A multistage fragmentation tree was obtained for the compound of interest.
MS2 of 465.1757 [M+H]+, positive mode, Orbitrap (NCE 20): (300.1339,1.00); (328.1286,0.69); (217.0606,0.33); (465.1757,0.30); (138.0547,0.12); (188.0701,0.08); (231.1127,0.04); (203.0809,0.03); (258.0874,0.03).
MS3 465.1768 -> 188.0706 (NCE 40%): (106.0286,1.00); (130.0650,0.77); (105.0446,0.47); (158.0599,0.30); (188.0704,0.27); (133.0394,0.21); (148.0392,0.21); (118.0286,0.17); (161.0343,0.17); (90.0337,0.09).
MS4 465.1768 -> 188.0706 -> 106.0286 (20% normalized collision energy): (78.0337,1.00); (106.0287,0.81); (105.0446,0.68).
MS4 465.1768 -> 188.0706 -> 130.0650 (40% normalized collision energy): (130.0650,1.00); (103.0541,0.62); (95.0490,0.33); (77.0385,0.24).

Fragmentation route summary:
C24H25N4O6+ -(C13H15N3O4)-> C11H10NO2+ -(C5H6O)-> C6H4NO+
C24H25N4O6+ -(C13H15N3O4)-> C11H10NO2+ -(C2H2O2)-> C9H8N+
Formula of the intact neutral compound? C24H24N4O6. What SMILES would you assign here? CCn1c(=O)[nH]c2cc(C(=O)N3CCC(C(=O)Nc4ccc5c(c4)OCO5)CC3)ccc2c1=O.
